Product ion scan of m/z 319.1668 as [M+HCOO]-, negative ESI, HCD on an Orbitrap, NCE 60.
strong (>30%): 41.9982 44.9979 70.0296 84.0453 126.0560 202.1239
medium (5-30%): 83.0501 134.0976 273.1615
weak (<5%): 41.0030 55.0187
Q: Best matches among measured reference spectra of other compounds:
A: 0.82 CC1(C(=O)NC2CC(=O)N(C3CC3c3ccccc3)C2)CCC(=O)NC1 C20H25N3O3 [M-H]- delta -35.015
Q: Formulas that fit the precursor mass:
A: C9H22N8S (-0.8 ppm), C16H22N2O2 (+1.7 ppm), C13H23FN2O3 (-2.5 ppm), C15H27ClO2 (-5.0 ppm); 6 CHNOPSFCl formulas within 5 ppm
Q: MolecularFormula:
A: C16H22N2O2
Q: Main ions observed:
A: 202.1239 C13H16NO-; 126.0560 C6H8NO2-; 84.0453 C4H6NO-; 70.0296 C3H4NO-; 41.9982 CNO-
Q: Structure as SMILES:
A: CCc1cc(NC(=O)C2(C)CCC(=O)NC2)ccc1C
